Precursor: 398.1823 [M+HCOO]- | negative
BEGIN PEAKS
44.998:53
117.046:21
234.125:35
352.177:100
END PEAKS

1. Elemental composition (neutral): C19H23N5O2
2. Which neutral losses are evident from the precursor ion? CH2O2 (formic acid from the adduct) to 352.177
3. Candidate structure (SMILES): c1cc2cccnc2n1CCC(=O)NC1CC(Cn2cccn2)CC1O
4. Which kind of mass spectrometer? Orbitrap ID-X
5. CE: NCE 15%
